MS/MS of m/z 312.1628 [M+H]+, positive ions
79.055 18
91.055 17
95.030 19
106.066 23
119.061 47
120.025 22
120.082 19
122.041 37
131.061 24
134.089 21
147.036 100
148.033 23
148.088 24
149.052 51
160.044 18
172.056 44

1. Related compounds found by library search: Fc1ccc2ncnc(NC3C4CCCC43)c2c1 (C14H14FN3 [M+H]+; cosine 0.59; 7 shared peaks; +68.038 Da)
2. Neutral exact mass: 311.1546
3. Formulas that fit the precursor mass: C17H18FN5 (+2.9 ppm), C16H23ClFN3 (-3.0 ppm), C13H23F2NO5 (+3.5 ppm), C13H24ClF2N3O (-6.7 ppm), C16H22FNO4 (+7.2 ppm); 25 CHNOPSFCl formulas within 10 ppm
4. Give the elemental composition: C17H18FN5
5. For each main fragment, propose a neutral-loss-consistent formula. 172.056 C11H7FN+; 149.052 C8H6FN2+; 147.036 C8H4FN2+; 122.041 C7H5FN+; 119.061 C7H7N2+
6. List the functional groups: aniline nitrogen, nitrile, benzene ring, pyrrolidine, aryl fluoride
7. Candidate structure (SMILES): CN(C)c1ccc(C2CCCN2c2ccc(F)cc2C#N)nn1
8. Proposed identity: 2-{2-[6-(dimethylamino)pyridazin-3-yl]pyrrolidin-1-yl}-5-fluorobenzonitrile
9. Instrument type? Bruker timsTOF Pro 2
10. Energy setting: 60 eV
11. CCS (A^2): 172.2
